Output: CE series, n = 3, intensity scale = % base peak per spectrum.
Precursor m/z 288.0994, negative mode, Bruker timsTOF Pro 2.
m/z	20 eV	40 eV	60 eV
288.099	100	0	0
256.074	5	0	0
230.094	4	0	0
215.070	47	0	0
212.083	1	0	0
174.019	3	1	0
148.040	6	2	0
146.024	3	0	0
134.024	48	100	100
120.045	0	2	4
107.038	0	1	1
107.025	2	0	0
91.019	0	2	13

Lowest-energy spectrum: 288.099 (C14H14N3O4-) on top. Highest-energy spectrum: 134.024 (C7H4NO2-) on top.
1. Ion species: [M-H]-
2. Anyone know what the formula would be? C14H15N3O4
3. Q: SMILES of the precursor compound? c1cnn(CC(=O)Nc2cccc(OCC(=O)OC)c2)c1
